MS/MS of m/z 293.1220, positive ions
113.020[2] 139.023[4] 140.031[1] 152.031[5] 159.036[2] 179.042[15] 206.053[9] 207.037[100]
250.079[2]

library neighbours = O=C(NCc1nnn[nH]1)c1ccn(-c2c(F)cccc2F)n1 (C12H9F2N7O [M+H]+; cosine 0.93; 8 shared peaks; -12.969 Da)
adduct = [M+H]+
formula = C14H14F2N4O
smiles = O=C(c1ccn(-c2c(F)cccc2F)n1)N1CCNCC1
instrument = Bruker timsTOF Pro 2
collision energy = 40 eV
